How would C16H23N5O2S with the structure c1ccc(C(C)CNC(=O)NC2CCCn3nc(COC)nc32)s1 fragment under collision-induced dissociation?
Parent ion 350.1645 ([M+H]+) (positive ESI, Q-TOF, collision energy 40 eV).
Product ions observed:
# s over 30%
166.098 [C8H12N3O+], 151.098 [C7H11N4+], 177.077 [C8H9N4O+]
# m 5 to 30%
134.072 [C7H8N3+], 136.087 [C7H10N3+], 125.042 [C7H9S+], 183.124 [C8H15N4O+], 137.042, 246.106, 258.106, 97.011 [C5H5S+]
# w up to 5%
289.112 [C14H17N4OS+], 301.112 [C15H17N4OS+], 107.061 [C6H7N2+], 150.090, 111.079, 82.040 [C3H4N3+]
CCS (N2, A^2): 177.5
